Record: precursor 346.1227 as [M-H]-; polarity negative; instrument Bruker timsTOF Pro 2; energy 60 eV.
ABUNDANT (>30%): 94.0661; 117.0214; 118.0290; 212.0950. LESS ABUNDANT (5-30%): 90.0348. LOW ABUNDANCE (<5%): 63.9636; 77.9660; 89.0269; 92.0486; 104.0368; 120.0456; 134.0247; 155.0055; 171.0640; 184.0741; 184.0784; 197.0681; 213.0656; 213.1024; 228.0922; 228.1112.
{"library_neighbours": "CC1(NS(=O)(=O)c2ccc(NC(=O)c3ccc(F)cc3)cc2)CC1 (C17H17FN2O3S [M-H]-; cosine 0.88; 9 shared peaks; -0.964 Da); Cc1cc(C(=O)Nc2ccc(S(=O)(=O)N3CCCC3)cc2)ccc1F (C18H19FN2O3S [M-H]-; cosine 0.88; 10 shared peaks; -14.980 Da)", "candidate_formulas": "C17H21N3O3S (-1.1 ppm), C14H19F2N3O5 (+2.0 ppm), C10H24ClFN5O3P (+3.0 ppm), C12H16F3N7O2 (-5.1 ppm); 73 CHNOPSFCl formulas within 10 ppm", "formula": "C17H21N3O3S", "groups": "amide, sulfonamide, benzene ring", "smiles": "Cc1ccc(C(=O)Nc2ccc(S(=O)(=O)NCC3CC3)cc2)n1C"}
